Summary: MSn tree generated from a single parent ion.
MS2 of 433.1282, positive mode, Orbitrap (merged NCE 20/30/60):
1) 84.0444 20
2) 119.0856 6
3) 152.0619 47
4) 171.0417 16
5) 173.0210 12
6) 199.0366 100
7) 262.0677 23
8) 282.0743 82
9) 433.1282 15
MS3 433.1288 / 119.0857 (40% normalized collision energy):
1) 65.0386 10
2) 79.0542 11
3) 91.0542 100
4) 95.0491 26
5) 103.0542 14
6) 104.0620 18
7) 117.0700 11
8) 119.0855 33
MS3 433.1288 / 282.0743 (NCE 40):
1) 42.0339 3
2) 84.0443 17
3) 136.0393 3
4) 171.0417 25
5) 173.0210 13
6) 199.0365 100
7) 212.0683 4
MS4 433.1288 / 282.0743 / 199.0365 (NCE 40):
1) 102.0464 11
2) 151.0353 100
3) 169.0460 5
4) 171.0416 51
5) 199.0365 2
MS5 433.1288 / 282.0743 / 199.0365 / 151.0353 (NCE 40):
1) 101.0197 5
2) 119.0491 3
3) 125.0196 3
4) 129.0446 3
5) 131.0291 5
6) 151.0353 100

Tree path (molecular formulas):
C21H17F4N4O2+, minus C7H6FN3 gives C14H11F3NO2+, minus C4H5NO gives C10H6F3O+, minus CHFO gives C9H5F2+
Adduct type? [M+H]+. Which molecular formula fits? C21H16F4N4O2. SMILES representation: CC1=C(C(=O)Nc2cc3cn[nH]c3cc2F)C(c2ccc(C(F)(F)F)cc2)CC(=O)N1.
